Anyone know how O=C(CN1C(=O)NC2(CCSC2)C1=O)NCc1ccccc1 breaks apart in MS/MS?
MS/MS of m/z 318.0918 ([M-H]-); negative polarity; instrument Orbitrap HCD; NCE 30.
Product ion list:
DOMINANT:
272.1031 [C14H14N3O3-], 318.0909 [C15H16N3O3S-]
INTERMEDIATE:
41.9981 [CNO-], 85.0112 [C4H5S-], 139.0507 [C6H7N2O2-], 185.0382 [C7H9N2O2S-], 189.0660 [C10H9N2O2-], 275.0851 [C14H15N2O2S-]
